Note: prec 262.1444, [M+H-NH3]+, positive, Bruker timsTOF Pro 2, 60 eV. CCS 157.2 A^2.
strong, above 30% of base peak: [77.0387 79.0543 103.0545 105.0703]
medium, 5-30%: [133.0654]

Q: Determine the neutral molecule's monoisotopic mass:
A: 278.1630
Q: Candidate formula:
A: C15H22N2O3
Q: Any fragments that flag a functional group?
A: 77.0387 = phenyl
Q: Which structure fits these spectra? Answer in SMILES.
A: COCCN(C(=O)c1cccc(C)c1C)C(C)C(N)=O
